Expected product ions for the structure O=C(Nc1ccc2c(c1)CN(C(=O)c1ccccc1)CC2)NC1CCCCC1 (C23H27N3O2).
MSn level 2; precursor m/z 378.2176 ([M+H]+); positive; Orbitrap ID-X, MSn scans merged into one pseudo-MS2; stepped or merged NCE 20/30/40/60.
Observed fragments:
# S, over 30%
378.2170	296.1393	279.1129	105.0332
# M, 5 to 30%
100.1118	77.0385	55.0541	51.0229
